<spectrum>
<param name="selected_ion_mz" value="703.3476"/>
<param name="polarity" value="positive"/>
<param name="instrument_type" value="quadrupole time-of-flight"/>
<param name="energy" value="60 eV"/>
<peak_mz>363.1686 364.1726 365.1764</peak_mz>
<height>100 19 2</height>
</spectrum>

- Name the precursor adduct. [2M+Na]+
- Monoisotopic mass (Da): 340.1787
- What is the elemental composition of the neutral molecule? C20H24N2O3
